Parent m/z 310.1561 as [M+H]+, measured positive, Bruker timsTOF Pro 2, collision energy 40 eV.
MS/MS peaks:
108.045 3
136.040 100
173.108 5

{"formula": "C18H19N3O2", "precursor_ion": "C18H20N3O2+", "smiles": "N1(C2CC2)CCN(C(=O)c2cccn(C)c2=O)c2ccccc21"}
